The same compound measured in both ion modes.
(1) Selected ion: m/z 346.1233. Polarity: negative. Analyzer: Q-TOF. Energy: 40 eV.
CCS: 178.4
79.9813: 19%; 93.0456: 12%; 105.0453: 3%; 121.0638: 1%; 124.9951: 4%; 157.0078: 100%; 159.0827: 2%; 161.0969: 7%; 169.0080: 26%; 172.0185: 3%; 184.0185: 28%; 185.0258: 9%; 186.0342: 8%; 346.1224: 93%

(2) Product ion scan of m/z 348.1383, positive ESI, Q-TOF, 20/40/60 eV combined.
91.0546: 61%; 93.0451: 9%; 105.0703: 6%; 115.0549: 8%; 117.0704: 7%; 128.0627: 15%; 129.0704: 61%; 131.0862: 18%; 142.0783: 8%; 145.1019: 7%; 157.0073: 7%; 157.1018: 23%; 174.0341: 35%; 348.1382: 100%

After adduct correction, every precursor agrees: 347.1306 from 346.1233 as [M-H]-, 347.1310 from 348.1383 as [M+H]+.
formula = C17H21N3O3S
fragments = from the [M+H]+ precursor, 157.1018 C12H13+; 131.0862 C10H11+; 129.0704 C10H9+; 128.0627 C10H8+; 91.0546 C7H7+
smiles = NS(=O)(=O)c1cccnc1NCC1(c2ccccc2)CCOCC1
